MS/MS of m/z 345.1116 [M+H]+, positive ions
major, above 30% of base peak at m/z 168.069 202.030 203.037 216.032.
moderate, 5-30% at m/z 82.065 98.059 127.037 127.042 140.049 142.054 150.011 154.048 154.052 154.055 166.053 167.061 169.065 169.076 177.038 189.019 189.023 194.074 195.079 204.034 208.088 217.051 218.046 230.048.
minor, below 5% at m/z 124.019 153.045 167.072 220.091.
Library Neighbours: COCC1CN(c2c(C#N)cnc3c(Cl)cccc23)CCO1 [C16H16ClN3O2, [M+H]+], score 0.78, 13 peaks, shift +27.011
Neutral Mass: 344.1040
Candidate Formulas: C8H19ClFN8O2P (+0.6 ppm), C17H17ClN4O2 (+0.9 ppm), C13H18FN4O4P (-1.9 ppm), C13H23F2O4PS (+6.0 ppm), C12H15ClF2N8 (-9.6 ppm); 90 CHNOPSFCl formulas within 10 ppm
Formula: C17H17ClN4O2
Fragments: 230.048 C12H9ClN3+, 216.032 C11H7ClN3+, 204.034 C10H7ClN3+, 203.037 C11H8ClN2+, 168.069 C11H8N2+, 167.061 C11H7N2+, 166.053 C11H6N2+, 82.065 C5H8N+
Smiles: c1c(Cl)ccc2ncc(C#N)c(N3CCN(C(=O)COC)CC3)c12
Name: 6-chloro-4-[4-(2-methoxyacetyl)piperazin-1-yl]quinoline-3-carbonitrile
Instrument: Bruker timsTOF Pro 2
Collision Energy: 60 eV
Ccs: 182.0
